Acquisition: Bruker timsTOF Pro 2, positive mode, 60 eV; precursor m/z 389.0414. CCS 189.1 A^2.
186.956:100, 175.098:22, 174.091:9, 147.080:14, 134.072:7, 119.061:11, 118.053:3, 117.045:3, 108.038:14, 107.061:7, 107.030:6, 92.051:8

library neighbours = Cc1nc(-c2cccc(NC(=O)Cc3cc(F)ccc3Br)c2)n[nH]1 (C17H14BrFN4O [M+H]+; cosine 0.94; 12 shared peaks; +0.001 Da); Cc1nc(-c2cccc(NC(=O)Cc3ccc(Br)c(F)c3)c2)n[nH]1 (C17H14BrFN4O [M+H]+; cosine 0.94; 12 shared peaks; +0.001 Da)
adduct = [M+H]+
formula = C17H14BrFN4O
smiles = Cc1nc(-c2cccc(NC(=O)Cc3ccc(F)cc3Br)c2)n[nH]1
